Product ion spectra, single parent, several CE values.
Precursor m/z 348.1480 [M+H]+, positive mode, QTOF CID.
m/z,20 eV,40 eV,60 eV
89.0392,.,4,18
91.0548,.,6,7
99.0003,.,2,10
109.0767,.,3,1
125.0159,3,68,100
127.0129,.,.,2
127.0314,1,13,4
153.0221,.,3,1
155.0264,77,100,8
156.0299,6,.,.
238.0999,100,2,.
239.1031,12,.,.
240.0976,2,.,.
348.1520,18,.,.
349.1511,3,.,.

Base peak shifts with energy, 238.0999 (C13H17ClNO+) first, then 125.0159 (C7H6Cl+) at the top of the ramp.
1. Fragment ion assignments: 238.0999 C13H17ClNO+; 155.0264 C8H8ClO+; 127.0314 C7H8Cl+; 125.0159 C7H6Cl+; 99.0003 C5H4Cl+; 89.0392 C7H5+
2. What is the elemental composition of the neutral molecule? C18H22ClN3O2
3. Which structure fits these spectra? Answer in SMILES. COc1ccc(Cl)cc1CNC1(c2noc(C3CC3)n2)CCCC1
